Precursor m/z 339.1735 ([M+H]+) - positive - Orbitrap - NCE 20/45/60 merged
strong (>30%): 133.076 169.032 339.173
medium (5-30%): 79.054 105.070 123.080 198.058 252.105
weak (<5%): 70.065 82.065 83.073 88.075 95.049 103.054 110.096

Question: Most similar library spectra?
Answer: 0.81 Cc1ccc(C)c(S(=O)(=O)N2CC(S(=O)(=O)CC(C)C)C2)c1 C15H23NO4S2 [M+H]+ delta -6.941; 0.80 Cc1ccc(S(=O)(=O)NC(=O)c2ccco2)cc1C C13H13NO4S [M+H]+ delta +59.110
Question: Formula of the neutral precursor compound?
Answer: C17H26N2O3S
Question: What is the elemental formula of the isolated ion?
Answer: C17H27N2O3S+
Question: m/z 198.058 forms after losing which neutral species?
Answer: C8H15NO
Question: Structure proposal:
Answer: CCc1ccc(S(=O)(=O)N2CCC(N3CCC(O)C3)CC2)cc1
